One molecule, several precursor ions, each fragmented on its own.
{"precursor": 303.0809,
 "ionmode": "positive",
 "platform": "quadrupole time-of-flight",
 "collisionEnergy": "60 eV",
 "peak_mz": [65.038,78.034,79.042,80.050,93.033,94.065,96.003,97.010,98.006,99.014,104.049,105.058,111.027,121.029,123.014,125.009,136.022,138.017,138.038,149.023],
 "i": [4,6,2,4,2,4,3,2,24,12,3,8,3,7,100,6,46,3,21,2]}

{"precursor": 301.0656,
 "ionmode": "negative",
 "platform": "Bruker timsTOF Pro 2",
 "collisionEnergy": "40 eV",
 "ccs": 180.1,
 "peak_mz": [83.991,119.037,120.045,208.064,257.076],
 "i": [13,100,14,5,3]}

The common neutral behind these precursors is 302.0736 from 303.0809 as [M+H]+; 302.0729 from 301.0656 as [M-H]-.
{"formula": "C15H14N2O3S", "fragments": "from the [M-H]- precursor, 120.045 C7H6NO-; 119.037 C7H5NO-; 83.991 C3H2NS-", "smiles": "O=C(O)c1cccc(C(=O)NC(c2nccs2)C2CC2)c1"}
